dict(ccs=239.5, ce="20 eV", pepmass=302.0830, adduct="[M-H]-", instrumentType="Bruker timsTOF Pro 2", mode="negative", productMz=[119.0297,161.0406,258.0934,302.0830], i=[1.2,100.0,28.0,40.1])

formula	C16H14FNO4
smiles	O=C(NC(C(=O)O)C1CC1)c1ccc(-c2ccc(F)cc2)o1
